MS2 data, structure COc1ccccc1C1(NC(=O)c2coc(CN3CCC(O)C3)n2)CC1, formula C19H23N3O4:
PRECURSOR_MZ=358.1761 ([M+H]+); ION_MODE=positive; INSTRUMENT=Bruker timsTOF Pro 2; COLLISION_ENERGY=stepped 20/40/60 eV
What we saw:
100.076 [100] 147.081 [37] 91.055 [31] 358.177 [23] 119.086 [6] 82.065 [6] 132.057 [4] 107.050 [4] 115.055 [4] 212.103 [3] 117.070 [3] 131.049 [2] 70.065 [2]
CCS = 190.4
